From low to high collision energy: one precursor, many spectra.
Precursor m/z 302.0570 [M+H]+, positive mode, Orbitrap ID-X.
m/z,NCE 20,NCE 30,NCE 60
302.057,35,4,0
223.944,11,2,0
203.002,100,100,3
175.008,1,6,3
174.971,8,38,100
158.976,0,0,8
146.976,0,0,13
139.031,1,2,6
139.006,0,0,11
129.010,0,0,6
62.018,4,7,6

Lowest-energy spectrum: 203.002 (C9H9Cl2O+) on top. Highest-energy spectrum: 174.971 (C7H5Cl2O+) on top.
FORMULA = C11H13Cl2N5O
SMILES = CCOc1c(Cl)cc(Cl)cc1CNc1nnnn1C
